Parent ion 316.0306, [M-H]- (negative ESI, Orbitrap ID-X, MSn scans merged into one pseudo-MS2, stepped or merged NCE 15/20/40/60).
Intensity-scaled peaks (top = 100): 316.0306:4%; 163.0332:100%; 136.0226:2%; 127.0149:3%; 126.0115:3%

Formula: C15H12ClN3OS
Groups: urea; benzene ring; thiazole; aryl chloride
Smiles: Cc1cccc2sc(NC(=O)Nc3ccc(Cl)cc3)nc12
